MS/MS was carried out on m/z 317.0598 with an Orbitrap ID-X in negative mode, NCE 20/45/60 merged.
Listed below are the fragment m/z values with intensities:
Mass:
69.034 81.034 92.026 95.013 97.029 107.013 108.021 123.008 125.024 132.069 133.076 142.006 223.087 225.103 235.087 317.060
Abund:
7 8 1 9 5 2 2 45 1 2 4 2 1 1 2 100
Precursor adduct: [M-H]-. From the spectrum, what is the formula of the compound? C15H14N2O4S. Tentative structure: O=S(=O)(Nc1cnc2c(c1)CCC2)c1cccc2c1OCO2.
